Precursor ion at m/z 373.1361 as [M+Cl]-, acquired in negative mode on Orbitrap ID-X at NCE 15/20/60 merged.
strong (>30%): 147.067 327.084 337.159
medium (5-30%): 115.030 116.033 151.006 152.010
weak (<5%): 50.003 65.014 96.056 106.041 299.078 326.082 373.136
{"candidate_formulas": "C15H20F2N6O (+0.1 ppm), C17H23F5O (-0.6 ppm), C11H27N6O2PS (+3.9 ppm), C14H24F2N2O5 (+4.1 ppm); 23 CHNOPSFCl formulas within 5 ppm", "formula": "C15H20F2N6O", "fragments": "116.033 C5H4F2N-", "name": "1-[1-(2,2-difluoroethyl)piperidin-4-yl]-3-{2-methylpyrazolo[1,5-a]pyrimidin-7-yl}urea", "smiles": "Cc1cc2nccc(NC(=O)NC3CCN(CC(F)F)CC3)n2n1"}
